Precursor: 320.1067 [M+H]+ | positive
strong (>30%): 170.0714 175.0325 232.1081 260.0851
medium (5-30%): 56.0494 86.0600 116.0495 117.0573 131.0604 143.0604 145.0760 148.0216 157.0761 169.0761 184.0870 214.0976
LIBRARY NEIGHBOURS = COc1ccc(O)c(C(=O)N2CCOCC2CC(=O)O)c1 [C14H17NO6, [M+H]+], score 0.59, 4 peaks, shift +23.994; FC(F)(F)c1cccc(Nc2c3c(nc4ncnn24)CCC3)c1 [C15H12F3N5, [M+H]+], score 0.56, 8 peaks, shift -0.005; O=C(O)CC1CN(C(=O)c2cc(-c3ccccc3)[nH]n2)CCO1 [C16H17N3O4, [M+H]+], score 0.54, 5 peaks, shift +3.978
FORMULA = C15H17N3O3S
GROUPS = ester, methoxy, thioether, benzene ring, morpholine, pyrimidine
SMILES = c1(SCC(=O)OC)nc(N2CCOCC2)c2ccccc2n1
INSTRUMENT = Orbitrap ID-X
COLLISION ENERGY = 60% (normalized)
